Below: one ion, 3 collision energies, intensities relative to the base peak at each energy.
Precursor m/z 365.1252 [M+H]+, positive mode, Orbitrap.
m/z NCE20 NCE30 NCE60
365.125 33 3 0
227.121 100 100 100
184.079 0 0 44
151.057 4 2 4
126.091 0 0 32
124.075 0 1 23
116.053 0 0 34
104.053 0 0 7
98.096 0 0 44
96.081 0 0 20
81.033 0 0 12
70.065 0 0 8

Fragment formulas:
227.121 C11H19N2OS+; 184.079 C9H14NOS+; 126.091 C7H12NO+; 124.075 C7H10NO+; 116.053 C5H10NS+; 98.096 C6H12N+; 96.081 C6H10N+; 81.033 C5H5O+
Which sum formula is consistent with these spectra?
C14H19F3N4O2S
Which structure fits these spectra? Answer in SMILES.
o1c(CN2CCCC(C(=O)N3CCSCC3)C2)nnc1C(F)(F)F
Assigned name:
4-(1-{[5-(trifluoromethyl)-1,3,4-oxadiazol-2-yl]methyl}piperidine-3-carbonyl)thiomorpholine
